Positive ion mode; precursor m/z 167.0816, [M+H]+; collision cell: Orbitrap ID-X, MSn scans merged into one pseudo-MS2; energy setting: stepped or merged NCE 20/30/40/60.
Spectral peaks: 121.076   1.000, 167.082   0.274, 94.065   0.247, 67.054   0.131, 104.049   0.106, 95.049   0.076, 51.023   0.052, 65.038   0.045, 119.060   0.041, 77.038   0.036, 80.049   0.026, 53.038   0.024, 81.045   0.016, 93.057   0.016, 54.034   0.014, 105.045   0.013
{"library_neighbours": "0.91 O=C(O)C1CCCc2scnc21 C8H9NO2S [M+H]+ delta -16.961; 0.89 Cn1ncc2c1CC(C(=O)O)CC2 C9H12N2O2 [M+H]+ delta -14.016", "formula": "C8H10N2O2", "fragments": "121.076 C7H9N2+; 119.060 C7H7N2+; 104.049 C7H6N+; 94.065 C6H8N+; 67.054 C5H7+; 65.038 C5H5+; 51.023 C4H3+", "neutral_losses": "CH2O2 (formic acid (or H2O + CO)) to 121.076", "smiles": "O=C(O)C1CCCc2[nH]cnc21"}
